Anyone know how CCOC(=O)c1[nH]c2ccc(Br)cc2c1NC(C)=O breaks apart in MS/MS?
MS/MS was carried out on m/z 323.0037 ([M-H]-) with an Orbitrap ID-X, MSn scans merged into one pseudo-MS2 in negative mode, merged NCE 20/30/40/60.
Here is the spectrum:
{"ms2": [[323.004, 58, "C13H12BrN2O3-"], [294.972, 3, "C11H8BrN2O3-"], [276.961, 100, "C11H6BrN2O2-"], [250.982, 35, "C10H8BrN2O-"], [232.972, 34, "C10H6BrN2-"], [218.956, 16, "C9H4BrN2-"], [208.972, 30, "C8H6BrN2-"], [153.046, 10, "C10H5N2-"], [139.030, 3], [78.919, 95, "Br-"]]}
